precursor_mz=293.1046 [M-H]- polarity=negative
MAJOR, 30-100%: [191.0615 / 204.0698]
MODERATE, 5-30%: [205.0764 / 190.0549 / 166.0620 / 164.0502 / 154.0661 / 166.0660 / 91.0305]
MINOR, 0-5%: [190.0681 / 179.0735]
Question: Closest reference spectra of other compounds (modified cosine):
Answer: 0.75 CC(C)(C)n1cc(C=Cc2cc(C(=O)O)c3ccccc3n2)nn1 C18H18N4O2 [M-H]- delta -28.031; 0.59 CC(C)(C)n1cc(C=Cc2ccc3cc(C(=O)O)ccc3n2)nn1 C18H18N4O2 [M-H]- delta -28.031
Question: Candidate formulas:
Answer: C16H14N4O2 (+0.7 ppm), C13H20F2O3S (+6.0 ppm), C8H18F4N4OS (-6.4 ppm), C16H19FO2S (+9.9 ppm); 34 CHNOPSFCl formulas within 10 ppm
Question: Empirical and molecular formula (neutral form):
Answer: C16H14N4O2
Question: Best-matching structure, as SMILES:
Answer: Cc1c(C=Cc2cnnn2C)nc2ccccc2c1C(=O)O
Question: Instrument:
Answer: Bruker timsTOF Pro 2
Question: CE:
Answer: 60 eV
Question: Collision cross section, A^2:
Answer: 178.2
